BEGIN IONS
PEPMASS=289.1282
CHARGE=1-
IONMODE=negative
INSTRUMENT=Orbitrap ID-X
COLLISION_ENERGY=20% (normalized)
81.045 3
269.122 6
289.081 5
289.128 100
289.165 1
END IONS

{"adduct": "[M-H]-", "formula": "C12H17F3N4O", "smiles": "Cc1ncc(C(=O)NC2CCN(CC(F)(F)F)CC2)[nH]1"}
